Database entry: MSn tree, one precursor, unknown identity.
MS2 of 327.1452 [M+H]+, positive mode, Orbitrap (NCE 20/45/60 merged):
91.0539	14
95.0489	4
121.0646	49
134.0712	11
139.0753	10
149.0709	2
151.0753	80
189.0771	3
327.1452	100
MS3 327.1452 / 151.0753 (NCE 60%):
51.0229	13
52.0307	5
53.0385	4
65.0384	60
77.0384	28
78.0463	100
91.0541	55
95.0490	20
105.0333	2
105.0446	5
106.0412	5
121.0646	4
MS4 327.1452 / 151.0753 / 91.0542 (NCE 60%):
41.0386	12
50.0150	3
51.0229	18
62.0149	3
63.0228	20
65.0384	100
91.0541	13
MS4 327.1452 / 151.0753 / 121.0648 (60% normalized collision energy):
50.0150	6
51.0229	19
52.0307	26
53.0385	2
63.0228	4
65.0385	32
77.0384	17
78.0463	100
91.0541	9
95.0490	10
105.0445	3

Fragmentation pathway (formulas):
C17H19N4O3+, minus C8H8N4O gives C9H11O2+, minus C2H4O2 gives C7H7+
C17H19N4O3+, minus C8H8N4O gives C9H11O2+, minus CH2O gives C8H9O+
Based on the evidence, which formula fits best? C17H18N4O3
Structure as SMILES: COc1ccc(CNC(=O)c2ccc3nc(C)cn3n2)c(OC)c1
